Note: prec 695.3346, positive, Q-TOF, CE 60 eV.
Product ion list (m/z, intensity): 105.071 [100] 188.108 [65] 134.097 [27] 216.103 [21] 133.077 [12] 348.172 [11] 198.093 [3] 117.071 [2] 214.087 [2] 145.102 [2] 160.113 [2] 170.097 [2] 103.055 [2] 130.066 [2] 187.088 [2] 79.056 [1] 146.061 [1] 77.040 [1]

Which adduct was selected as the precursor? [2M+H]+. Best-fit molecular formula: C21H21N3O2. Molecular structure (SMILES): Cc1ccc(-c2noc(C3CC(=O)N(CCc4ccccc4)C3)n2)cc1.
